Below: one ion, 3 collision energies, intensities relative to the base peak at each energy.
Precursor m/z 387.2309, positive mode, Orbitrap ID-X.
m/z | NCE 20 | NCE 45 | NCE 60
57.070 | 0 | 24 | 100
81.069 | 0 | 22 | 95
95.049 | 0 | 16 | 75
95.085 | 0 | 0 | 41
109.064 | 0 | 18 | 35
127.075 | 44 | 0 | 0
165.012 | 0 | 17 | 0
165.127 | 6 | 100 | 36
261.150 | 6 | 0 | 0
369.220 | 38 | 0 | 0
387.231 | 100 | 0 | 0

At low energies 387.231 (C19H35N2O4S+) dominates the spectrum; 57.070 (C4H9+) does so at high energies.
Question: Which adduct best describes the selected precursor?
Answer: [M+H]+
Question: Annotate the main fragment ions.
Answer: 369.220 C19H33N2O3S+; 165.127 C11H17O+; 127.075 C7H11O2+; 109.064 C7H9O+; 95.085 C7H11+; 95.049 C6H7O+; 81.069 C6H9+; 57.070 C4H9+
Question: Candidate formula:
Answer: C19H34N2O4S
Question: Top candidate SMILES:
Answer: CC(C)(C)CCC1(O)CC(C(=O)N2CCOC3(CCS(=N)(=O)CC3)C2)C1
